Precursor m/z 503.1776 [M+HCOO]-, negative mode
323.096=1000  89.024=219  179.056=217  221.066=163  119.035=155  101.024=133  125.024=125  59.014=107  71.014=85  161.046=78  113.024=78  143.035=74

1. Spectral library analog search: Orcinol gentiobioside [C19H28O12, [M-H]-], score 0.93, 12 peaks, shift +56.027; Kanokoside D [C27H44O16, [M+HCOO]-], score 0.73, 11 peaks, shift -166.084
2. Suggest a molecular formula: C21H30O11
3. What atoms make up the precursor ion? C22H31O13-
4. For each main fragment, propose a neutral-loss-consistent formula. 221.066 C8H13O7-, 179.056 C6H11O6-, 89.024 C3H5O3-
5. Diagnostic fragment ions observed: 113.024 = hexuronic-acid or hexose ring fragment, 59.014 = acetate or sugar cross-ring ion
6. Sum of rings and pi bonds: 7
7. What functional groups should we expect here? alcohol; glycoside; benzene ring
8. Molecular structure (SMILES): C=CCc1ccc(OC2OC(COC3OC(CO)C(O)C(O)C3O)C(O)C(O)C2O)cc1
9. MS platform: Orbitrap ID-X
10. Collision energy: NCE 20%
